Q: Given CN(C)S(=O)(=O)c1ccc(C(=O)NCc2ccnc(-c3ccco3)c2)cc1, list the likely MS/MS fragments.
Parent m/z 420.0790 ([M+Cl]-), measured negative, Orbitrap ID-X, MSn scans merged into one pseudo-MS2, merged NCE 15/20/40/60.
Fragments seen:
over 30%:
79.9573; 94.9807; 384.1024
5 to 30%:
44.9978; 64.9703; 108.0127; 139.9939; 141.0016; 144.0455; 199.0512; 420.0786
up to 5%:
63.9625; 184.0436; 276.0900
